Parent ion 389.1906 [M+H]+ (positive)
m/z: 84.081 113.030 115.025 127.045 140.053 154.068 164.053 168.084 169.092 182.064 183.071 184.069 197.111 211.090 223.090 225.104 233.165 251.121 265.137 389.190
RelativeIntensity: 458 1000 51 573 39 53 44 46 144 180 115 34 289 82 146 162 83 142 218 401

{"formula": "C21H28N2O3S", "precursor_ion": "C21H29N2O3S+", "rdbe": "9", "groups": "amide; methoxy; benzene ring; piperidine; thiazole", "smiles": "COc1ccc(OC2CCN(C(=O)c3sc(C)nc3CC(C)C)CC2)cc1", "instrument": "Bruker timsTOF Pro 2", "collision_energy": "40 eV", "ccs": "204.0"}
